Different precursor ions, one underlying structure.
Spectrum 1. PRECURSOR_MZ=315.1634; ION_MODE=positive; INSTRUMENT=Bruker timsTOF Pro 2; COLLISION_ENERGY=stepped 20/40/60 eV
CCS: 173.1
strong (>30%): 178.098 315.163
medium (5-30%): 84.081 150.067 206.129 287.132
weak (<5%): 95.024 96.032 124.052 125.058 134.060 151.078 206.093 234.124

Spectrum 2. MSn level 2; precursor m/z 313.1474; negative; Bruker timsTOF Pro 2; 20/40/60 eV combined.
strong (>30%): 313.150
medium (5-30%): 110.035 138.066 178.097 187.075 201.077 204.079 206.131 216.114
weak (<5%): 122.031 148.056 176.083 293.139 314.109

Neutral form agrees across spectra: 314.1561 from 315.1634 as [M+H]+, 314.1547 from 313.1474 as [M-H]-.
Candidate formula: C14H20F2N4O2. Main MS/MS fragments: from the [M-H]- precursor, 216.114 C12H14N3O-; 204.079 C10H10N3O2-; 178.097 C9H12N3O-; 138.066 C6H8N3O-; 110.035 C4H4N3O-. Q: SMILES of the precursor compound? CCOc1cc(N2CCCCC2C(=O)NCC(F)F)ncn1.
